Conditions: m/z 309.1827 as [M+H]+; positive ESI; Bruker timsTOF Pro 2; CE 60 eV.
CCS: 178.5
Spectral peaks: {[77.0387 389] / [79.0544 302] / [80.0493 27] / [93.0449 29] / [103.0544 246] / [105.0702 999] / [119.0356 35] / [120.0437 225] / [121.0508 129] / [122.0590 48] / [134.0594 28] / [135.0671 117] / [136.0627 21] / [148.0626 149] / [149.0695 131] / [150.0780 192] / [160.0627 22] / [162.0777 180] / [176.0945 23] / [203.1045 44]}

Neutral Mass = 308.1749
Precursor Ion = C17H21N6+
Fragments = 120.0437 C5H4N4+, 105.0702 C8H9+, 103.0544 C8H7+, 79.0544 C6H7+, 77.0387 C6H5+
Diagnostic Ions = 77.0387 = phenyl
Formula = C17H20N6
Rdbe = 11
Groups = tertiary amine; aniline nitrogen; benzene ring; piperazine; pyrazole; pyrimidine
Smiles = Cc1ccccc1CN1CCN(c2ncnc3[nH]ncc23)CC1
